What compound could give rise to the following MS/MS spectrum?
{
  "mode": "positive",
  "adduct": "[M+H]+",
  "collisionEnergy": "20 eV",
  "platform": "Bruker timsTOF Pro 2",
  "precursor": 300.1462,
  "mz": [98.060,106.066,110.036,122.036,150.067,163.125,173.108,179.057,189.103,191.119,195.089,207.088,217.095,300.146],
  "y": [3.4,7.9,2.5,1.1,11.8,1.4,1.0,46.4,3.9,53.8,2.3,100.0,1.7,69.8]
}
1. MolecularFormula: C15H17N5O2
2. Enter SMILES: CN(C(=O)Nc1cn[nH]c1)C1CCN(c2ccccc2)C1=O
3. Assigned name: 3-methyl-3-(2-oxo-1-phenylpyrrolidin-3-yl)-1-(1H-pyrazol-4-yl)urea
